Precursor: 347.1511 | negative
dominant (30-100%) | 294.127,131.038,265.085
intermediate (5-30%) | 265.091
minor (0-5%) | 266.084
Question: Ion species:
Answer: [M-H]-
Question: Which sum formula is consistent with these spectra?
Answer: C20H20N4O2
Question: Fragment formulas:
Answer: 294.127 C17H16N3O2-, 265.085 C15H11N3O2-
Question: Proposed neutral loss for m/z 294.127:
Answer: C3H3N
Question: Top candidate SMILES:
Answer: CCOc1ccc2cc(C(=O)N(CCC#N)Cc3cccnc3)[nH]c2c1
Question: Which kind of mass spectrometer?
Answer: Bruker timsTOF Pro 2
Question: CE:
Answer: 20/40/60 eV combined
Question: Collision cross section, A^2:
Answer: 198.5
